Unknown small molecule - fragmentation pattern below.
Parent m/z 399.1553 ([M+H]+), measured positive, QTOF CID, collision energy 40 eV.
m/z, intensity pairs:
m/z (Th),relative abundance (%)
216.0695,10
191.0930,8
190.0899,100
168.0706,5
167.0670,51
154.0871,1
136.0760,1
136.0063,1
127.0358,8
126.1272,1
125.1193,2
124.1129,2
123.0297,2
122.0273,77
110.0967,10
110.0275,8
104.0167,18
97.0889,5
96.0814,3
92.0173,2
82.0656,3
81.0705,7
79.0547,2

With [M+H]+ as the ion type, we get M = 399.1553 - 1.0073 = 398.1480.
Formula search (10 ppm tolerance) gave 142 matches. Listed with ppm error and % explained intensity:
C17H18F4N6O +0.5 ppm, 100%
C14H22N8O4S -1.1 ppm, 100%
C19H24F2N2O3S +1.1 ppm, 100%
C19H22ClF3N4 -1.2 ppm, 100%
NOTE: C19H24F2N2O3S and C17H18F4N6O tie on coverage -> reporting C19H24F2N2O3S (+1.1 ppm, RDBE 8)
Product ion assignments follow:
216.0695 C9H14NO3S+, loss of C10H11F2N
190.0899 C8H16NO2S+, loss of C11H9F2NO
167.0670 C10H9F2+, loss of C9H16N2O3S
127.0358 C7H5F2+, loss of C12H20N2O3S
122.0273 C3H8NO2S+, loss of C16H17F2NO
110.0967 C7H12N+, loss of C12H13F2NO3S
104.0167 C3H6NOS+, loss of C16H19F2NO2
97.0889 C6H11N+, loss of C13H14F2NO3S
81.0705 C6H9+, loss of C13H16F2N2O3S
Explained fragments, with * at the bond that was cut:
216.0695 *C(=O)N1CCC2(CCC2)S(=O)(=O)CC1
190.0899 *N1CCC2(CCC2)S(=O)(=O)CC1
167.0670 *C1CCCc2c(F)cc(F)cc21
127.0358 *Cc1c(*)cc(F)cc1F
Taken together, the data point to C(=O)(NC1CCCc2c(F)cc(F)cc21)N1CCC2(CCC2)S(=O)(=O)CC1 (C19H24F2N2O3S).
